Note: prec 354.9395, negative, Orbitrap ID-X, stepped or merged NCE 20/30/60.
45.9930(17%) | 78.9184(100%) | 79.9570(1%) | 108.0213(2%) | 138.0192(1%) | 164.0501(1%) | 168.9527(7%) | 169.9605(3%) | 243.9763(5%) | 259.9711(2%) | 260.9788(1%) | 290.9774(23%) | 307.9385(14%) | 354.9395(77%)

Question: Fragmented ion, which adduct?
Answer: [M-H]-
Question: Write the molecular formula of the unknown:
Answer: C12H9BrN2O4S
Question: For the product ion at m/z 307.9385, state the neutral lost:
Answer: HNO2
Question: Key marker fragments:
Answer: 78.9184 = bromide
Question: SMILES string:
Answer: O=[N+]([O-])c1ccccc1S(=O)(=O)Nc1ccc(Br)cc1
Question: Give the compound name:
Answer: N-(4-bromophenyl)-2-nitrobenzenesulfonamide
